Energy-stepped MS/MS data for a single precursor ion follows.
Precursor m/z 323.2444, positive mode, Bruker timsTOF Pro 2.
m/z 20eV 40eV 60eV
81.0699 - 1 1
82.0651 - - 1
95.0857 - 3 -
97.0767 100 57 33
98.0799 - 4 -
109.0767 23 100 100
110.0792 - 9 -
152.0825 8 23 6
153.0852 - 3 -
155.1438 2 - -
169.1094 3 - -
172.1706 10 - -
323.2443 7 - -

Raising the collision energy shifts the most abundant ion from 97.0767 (C5H9N2+) to 109.0767 (C6H9N2+).
Which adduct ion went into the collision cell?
[M+H]+
What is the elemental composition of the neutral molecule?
C17H30N4O2
SMILES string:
CCC(CC)C1CC(NC(=O)NCc2cnn(C)c2C)CCO1
